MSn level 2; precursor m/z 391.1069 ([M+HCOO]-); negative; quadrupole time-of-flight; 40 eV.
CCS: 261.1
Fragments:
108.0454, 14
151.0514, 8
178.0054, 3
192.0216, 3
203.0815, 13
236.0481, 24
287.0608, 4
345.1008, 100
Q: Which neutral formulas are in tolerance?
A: C18H19ClN2O3 (+0.8 ppm), C14H20FN2O5P (-2.0 ppm), C14H23ClF3O2P (+3.1 ppm); 90 CHNOPSFCl formulas within 10 ppm
Q: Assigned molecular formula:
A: C18H19ClN2O3
Q: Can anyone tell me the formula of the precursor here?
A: C19H20ClN2O5-
Q: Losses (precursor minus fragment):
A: CH2O2 (formic acid from the adduct) to 345.1008
Q: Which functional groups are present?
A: amide, benzene ring, pyridine, aryl chloride
Q: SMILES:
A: c1(=O)ccc(C(=O)NC2(c3ccc(Cl)cc3)CCOCC2)cn1C
